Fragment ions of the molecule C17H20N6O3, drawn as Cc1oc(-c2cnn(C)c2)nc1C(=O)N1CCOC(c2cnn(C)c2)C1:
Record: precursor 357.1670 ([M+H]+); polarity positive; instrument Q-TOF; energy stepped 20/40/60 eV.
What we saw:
109.0404/216
120.0565/1000
148.0511/271
150.1037/171
162.0670/316
190.0618/612
233.1041/817
357.1678/294
CCS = 189.2
